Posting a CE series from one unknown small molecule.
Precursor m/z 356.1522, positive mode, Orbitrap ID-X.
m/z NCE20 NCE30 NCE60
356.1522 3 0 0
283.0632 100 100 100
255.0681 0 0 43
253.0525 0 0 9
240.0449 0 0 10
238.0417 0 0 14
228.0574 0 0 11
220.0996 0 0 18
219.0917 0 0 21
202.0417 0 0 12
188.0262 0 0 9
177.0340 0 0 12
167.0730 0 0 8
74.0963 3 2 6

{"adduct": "[M+H]+", "fragments": "283.0632 C16H12ClN2O+; 255.0681 C15H12ClN2+; 238.0417 C15H9ClN+; 220.0996 C15H12N2+; 219.0917 C15H11N2+", "formula": "C20H22ClN3O", "class": "Aminoquinolines and derivatives", "smiles": "c1cc2c(Nc3ccc(O)c(CN(CC)CC)c3)ccnc2cc1Cl", "name": "amodiaquine"}
